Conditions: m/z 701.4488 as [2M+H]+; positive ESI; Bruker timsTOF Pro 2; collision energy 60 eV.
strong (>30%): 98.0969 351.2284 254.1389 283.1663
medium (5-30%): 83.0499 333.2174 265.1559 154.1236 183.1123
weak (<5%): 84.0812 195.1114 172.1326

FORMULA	C19H30N2O4
SMILES	CC1(C)CN(C(=O)C2CC(=O)N(C3CCCC3)C2)CC2(CCOC2)O1
